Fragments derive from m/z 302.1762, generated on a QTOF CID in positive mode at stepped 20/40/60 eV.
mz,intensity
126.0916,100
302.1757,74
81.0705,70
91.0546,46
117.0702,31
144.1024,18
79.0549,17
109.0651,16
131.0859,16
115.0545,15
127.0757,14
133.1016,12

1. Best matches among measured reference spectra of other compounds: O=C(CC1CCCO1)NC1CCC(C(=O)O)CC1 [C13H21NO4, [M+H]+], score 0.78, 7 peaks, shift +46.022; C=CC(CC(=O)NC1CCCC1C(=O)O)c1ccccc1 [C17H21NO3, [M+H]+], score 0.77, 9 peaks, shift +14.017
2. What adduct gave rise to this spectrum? [M+H]+
3. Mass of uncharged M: 301.1678
4. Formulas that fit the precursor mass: C8H24FN7O2S (-2.3 ppm), C18H23NO3 (+3.8 ppm), C13H23F4NO2 (+8.1 ppm); 17 CHNOPSFCl formulas within 10 ppm
5. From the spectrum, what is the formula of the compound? C18H23NO3
6. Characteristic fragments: 91.0546 = benzyl/tropylium
7. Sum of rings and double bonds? 8
8. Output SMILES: C=CC(CC(=O)NC1CCC(C(=O)O)CC1)c1ccccc1
9. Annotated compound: 4-(3-phenylpent-4-enamido)cyclohexane-1-carboxylic acid
